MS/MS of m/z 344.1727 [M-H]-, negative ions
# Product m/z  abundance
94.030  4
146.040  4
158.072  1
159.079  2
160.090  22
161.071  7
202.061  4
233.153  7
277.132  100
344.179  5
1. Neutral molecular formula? C17H23N5O3
2. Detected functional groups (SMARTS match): amide; tertiary amine; morpholine; pyrazole
3. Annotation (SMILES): CN1CCOC(CNC(=O)c2conc2C2CC2)C1c1ccnn1C
4. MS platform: Bruker timsTOF Pro 2
5. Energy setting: 20/40/60 eV combined
6. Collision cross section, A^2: 181.1
